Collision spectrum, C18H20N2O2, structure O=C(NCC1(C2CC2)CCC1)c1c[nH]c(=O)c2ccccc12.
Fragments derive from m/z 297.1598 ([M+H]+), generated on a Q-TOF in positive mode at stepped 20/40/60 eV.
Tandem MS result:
297.161:28[C18H21N2O2+] 189.067:16[C10H9N2O2+] 172.040:100[C10H6NO2+] 144.046:17[C9H6NO+] 128.050:5[C9H6N+] 116.050:4[C8H6N+] 109.102:9[C8H13+] 89.039:20
Ion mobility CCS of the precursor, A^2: 172.8
